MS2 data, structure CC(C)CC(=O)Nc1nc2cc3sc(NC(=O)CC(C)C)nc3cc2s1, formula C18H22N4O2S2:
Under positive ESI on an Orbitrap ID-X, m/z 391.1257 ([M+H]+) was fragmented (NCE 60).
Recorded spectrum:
major [above 30% of base peak]	223.011
moderate [5-30%]	149.023, 57.070
minor [below 5%]	307.069, 180.989
